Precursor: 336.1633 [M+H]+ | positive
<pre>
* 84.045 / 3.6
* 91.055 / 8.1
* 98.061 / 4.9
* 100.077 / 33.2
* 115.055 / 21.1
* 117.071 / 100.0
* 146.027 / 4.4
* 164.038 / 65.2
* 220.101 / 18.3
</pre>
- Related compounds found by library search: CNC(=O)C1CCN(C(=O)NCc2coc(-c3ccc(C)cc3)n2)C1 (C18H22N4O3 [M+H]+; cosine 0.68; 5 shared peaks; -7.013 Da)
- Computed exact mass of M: 335.1555
- Candidate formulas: C18H25NO3S (+1.5 ppm), C8H23F2N7O3S (+2.7 ppm), C10H24ClF2N5O3 (+7.3 ppm), C8H20F3N7O4 (+9.4 ppm), C15H21N5O4 (-9.9 ppm); 38 CHNOPSFCl formulas within 10 ppm
- Elemental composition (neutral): C18H25NO3S
- Assign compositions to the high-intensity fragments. 164.038 C5H10NO3S+; 117.071 C9H9+; 100.077 C5H10NO+
- Title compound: N-cyclopropyl-N-(2,3-dihydro-1H-inden-1-yl)-2-(2-methylpropane-2-sulfonyl)acetamide
- Deduced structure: CC(C)(C)S(=O)(=O)CC(=O)N(C1CC1)C1CCc2ccccc21
- MS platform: Bruker timsTOF Pro 2
- Collision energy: stepped 20/40/60 eV
- Collision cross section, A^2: 178.1
